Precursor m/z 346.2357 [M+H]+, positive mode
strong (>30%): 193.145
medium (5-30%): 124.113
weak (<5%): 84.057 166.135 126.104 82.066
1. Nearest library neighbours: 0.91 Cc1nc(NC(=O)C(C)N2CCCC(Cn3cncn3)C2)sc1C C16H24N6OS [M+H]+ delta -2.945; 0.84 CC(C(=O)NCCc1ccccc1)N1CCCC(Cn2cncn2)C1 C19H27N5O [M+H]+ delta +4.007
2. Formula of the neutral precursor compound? C17H27N7O
3. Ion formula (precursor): C17H28N7O+
4. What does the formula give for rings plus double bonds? 8
5. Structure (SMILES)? CC(C(=O)Nc1ccnn1C(C)C)N1CCCC(Cn2cncn2)C1
6. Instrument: Bruker timsTOF Pro 2
7. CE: 40 eV
8. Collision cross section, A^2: 183.3
